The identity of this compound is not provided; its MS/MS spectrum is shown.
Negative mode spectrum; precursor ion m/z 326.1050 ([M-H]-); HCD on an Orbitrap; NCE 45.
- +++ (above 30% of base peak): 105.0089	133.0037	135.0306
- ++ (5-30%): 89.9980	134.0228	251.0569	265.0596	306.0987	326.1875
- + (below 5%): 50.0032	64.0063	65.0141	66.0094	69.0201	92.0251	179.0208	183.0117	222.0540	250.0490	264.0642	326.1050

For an [M-H]- ion, the uncharged species has mass 326.1050 + 1.0073 = 327.1123 Da.
Within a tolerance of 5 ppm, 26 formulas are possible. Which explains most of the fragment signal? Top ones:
C11H14F5N5O +1.3 ppm, 76%
C16H14FN5O2 -2.7 ppm, 99%
C11H17N7O3S +2.8 ppm, 88%
C16H14FN5O2 explains m/z 306.0987 as C16H12N5O2-, a fragment for which C11H17N7O3S has no subformula.
The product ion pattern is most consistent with C16H14FN5O2 (mass error -2.7 ppm, RDBE 12).
Annotated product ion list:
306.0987 C16H12N5O2-, loss of hydrogen fluoride (FH)
265.0596 C13H7N5O2-, loss of C3H6F
251.0569 C13H7N4O2-, loss of C3H6FN
250.0490 C13H6N4O2-, loss of C3H7FN
135.0306 C5H3N4O-, loss of C11H10FNO
134.0228 C5H2N4O-, loss of C11H11FNO
Hence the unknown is O=C(c1[nH]nc2nc[nH]c(=O)c12)N(Cc1ccccc1F)C1CC1, corresponding to C16H14FN5O2.
